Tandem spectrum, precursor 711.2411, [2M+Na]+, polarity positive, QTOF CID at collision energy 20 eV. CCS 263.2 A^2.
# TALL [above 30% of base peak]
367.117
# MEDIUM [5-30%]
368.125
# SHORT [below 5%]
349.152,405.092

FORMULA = C20H16N4O2
FRAGMENTS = 367.117 C20H16N4NaO2+
